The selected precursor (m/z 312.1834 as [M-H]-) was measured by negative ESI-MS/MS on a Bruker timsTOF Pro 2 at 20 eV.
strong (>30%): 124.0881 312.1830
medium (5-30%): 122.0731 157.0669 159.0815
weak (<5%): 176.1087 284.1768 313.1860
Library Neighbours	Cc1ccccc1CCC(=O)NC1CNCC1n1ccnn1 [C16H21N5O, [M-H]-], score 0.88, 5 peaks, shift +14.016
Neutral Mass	313.1903
Formula	C17H23N5O
Fragments	159.0815 C11H11O-, 157.0669 C11H9O-, 124.0881 C6H10N3-, 122.0731 C6H8N3-
Groups	amide; secondary amine; benzene ring; pyrrolidine
Smiles	Cc1ccc(CCC(=O)NC2CNCC2n2ccnn2)c(C)c1
